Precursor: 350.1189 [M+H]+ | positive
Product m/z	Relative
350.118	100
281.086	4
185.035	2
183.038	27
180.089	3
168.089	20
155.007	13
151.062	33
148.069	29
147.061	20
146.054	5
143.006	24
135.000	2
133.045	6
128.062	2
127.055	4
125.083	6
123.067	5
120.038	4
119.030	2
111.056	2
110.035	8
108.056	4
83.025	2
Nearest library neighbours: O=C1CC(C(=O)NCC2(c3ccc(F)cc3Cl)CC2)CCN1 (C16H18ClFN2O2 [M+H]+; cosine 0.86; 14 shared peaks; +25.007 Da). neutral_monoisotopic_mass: 349.1106. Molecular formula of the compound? C16H17ClFN5O. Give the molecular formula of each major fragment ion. 183.038 C10H9ClF+; 151.062 C6H7N4O+; 148.069 C10H9F+. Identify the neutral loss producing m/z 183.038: C6H9N5O. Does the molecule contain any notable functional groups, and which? urea; benzene ring; aryl fluoride; aryl chloride. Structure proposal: c1cc(C2(CNC(=O)N3CCn4ncnc4C3)CC2)c(Cl)cc1F. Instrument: Bruker timsTOF Pro 2. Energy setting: 20/40/60 eV combined. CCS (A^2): 176.0.
